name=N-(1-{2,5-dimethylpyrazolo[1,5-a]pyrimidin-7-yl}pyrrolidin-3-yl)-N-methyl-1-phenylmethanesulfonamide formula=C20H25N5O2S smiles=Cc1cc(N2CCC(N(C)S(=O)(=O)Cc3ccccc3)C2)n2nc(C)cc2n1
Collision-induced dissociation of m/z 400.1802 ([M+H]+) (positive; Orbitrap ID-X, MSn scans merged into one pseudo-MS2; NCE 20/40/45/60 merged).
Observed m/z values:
66.034 <0.13>(C4H4N+) 80.049 <0.08>(C5H6N+) 82.052 <0.09> 92.049 <0.08> 93.045 <0.11> 111.055 <0.30> 119.060 <0.11> 122.071 <0.12> 134.071 <0.13>(C7H8N3+) 146.071 <0.11>(C8H8N3+) 147.079 <0.16>(C8H9N3+) 148.087 <0.17>(C8H10N3+) 175.098 <1.00>(C9H11N4+) 176.106 <0.11>(C9H12N4+) 183.079 <0.10>(C11H9N3+) 184.087 <0.24>(C11H10N3+) 201.113 <0.28>(C11H13N4+) 230.140 <0.32>(C12H16N5+) 244.156 <0.30>(C13H18N5+) 400.180 <0.31>(C20H26N5O2S+)
